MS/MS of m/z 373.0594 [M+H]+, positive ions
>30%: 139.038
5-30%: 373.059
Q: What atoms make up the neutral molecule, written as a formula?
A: C16H12N4O5S
Q: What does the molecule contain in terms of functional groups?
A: ester, methoxy, thioether, furan, pyrazole
Q: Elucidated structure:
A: COC(=O)c1ccc(CSc2n[nH]c(=O)c3cc(-c4ccco4)nn23)o1
Q: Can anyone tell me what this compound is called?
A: METHYL 5-({[2-(FURAN-2-YL)-4-OXO-4H,5H-PYRAZOLO[1,5-D][1,2,4]TRIAZIN-7-YL]SULFANYL}METHYL)FURAN-2-CARBOXYLATE
Q: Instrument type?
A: Orbitrap ID-X
Q: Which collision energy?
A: NCE 15
